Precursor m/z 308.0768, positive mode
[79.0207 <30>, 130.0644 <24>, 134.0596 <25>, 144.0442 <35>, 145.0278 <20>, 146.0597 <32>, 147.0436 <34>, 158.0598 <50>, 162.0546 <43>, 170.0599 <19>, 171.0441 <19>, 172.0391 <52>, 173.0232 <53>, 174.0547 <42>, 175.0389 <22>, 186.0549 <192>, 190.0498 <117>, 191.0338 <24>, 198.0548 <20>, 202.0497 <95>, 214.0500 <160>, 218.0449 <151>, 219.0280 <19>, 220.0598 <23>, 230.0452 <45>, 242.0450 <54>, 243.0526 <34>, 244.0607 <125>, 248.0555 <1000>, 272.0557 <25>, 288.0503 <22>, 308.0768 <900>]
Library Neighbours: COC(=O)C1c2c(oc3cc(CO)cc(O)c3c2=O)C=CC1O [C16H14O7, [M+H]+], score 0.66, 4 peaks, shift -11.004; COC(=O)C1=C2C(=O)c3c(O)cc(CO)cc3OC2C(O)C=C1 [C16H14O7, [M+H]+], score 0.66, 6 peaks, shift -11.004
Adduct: [M+H]+
Formula: C14H13NO7
Rdbe: 9
Class: Benzoquinolines
Np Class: Alkaloids; Tyrosine alkaloids; Amarylidaceae alkaloids
Name: Narciclasine
Smiles: O=C1NC2C(=CC(O)C(O)C2O)c2cc3c(c(O)c21)OCO3
Instrument: Orbitrap ID-X
Collision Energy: NCE 20/45/60 merged
